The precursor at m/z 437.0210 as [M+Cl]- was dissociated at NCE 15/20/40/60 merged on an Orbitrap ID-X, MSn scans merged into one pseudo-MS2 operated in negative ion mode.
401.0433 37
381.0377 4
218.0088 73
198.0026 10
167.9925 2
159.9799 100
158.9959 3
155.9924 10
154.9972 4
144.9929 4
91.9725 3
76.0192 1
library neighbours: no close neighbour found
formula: C16H16F2N2O4S2
neutral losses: ClH (hydrogen chloride) to 401.0433
rdbe: 9
class: Benzene and substituted derivatives / Benzenesulfonamides
smiles: NC(=O)COc1c(F)cc(SCCNS(=O)(=O)c2ccccc2)cc1F
name: PEPA
